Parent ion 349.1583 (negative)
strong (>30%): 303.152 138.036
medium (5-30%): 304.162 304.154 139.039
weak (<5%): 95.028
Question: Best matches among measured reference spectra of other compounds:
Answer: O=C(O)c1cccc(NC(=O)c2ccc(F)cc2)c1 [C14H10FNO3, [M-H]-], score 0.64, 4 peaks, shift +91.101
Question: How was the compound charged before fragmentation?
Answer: [M+HCOO]-
Question: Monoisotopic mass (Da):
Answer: 304.1587
Question: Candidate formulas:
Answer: C12H24F4N2S (+1.5 ppm), C19H25ClO (+2.3 ppm), C11H23F3N2O4 (-2.9 ppm), C17H21FN2O2 (+4.6 ppm), C16H29ClOS (-8.8 ppm); 26 CHNOPSFCl formulas within 10 ppm
Question: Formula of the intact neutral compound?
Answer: C17H21FN2O2
Question: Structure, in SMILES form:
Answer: C(=O)(NCCNC(=O)C1(C)CC=CCC1)c1ccc(F)cc1
Question: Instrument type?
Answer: Bruker timsTOF Pro 2
Question: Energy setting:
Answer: 40 eV
Question: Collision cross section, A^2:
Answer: 182.1
